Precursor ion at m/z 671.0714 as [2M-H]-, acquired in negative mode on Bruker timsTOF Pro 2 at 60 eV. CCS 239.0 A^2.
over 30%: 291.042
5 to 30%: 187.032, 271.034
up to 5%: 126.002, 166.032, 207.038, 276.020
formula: C12H11F3N2O4S
fragments: 187.032 C7H5F2N2O2-
groups: carboxylic acid, amide, lactam, thiophene, trifluoromethyl
smiles: O=C(O)c1ccc(C(=O)NC2CCN(CC(F)(F)F)C2=O)s1
